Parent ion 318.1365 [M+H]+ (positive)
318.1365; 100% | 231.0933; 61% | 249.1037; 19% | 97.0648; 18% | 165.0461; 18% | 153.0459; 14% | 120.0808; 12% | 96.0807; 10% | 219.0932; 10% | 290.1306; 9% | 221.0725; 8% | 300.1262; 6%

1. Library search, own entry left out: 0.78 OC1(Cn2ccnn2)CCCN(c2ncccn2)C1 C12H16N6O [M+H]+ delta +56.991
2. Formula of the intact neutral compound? C15H16FN5O2
3. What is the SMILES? OC1(Cn2ccnn2)CCN(c2nc3c(F)cccc3o2)CC1
4. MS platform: Orbitrap ID-X
5. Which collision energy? NCE 20
